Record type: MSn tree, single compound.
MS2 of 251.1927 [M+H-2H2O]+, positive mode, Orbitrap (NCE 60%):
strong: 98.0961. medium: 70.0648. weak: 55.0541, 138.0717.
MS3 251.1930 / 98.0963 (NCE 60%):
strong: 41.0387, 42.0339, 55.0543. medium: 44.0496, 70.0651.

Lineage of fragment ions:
C13H24BN2O2+, minus C7H12BNO2 gives C6H12N+
Question: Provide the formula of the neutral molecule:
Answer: C13H27BN2O4
Question: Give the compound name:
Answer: Arginase inhibitor 1
Question: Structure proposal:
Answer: NC(CCCCB(O)O)(CCN1CCCCC1)C(=O)O
